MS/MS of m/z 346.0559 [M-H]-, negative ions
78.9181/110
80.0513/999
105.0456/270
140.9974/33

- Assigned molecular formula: C16H18BrN3O
- Molecular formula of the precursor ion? C16H17BrN3O-
- Substructure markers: 78.9181 = bromide
- Which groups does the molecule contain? amide; aniline nitrogen; benzene ring; pyrrolidine; aryl bromide
- Best-matching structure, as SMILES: Cc1[nH]ccc1C(=O)NC1CCN(c2ccccc2Br)C1
- Instrument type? Bruker timsTOF Pro 2
- CE: 60 eV
- CCS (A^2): 180.4
